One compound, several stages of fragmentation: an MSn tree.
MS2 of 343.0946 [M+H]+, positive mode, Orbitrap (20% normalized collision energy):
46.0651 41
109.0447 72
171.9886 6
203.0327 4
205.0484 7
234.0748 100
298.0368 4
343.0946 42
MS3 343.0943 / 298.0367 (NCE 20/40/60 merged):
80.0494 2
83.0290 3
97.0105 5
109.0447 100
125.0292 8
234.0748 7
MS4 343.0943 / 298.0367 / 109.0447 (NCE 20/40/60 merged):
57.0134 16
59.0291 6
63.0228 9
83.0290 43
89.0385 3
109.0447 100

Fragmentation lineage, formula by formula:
C15H20FN2O2S2+, minus C2H7N gives C13H13FNO2S2+, minus C6H7NO2S2 gives C7H6F+
formula: C15H19FN2O2S2
smiles: CN(C)C(CNS(=O)(=O)Cc1ccc(F)cc1)c1ccsc1
